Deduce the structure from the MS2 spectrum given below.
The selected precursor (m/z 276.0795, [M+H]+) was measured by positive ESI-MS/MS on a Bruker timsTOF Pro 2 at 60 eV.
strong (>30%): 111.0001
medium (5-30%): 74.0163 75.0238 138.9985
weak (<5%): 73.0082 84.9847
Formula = C15H14ClNO2
Smiles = CCOc1ccccc1NC(=O)c1ccccc1Cl
